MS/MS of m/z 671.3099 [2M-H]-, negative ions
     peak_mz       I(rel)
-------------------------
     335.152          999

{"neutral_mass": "336.1586", "formula": "C19H20N4O2", "fragments": "335.152 C19H19N4O2-", "instrument": "Bruker timsTOF Pro 2", "collision_energy": "40 eV", "ccs": "261.6"}
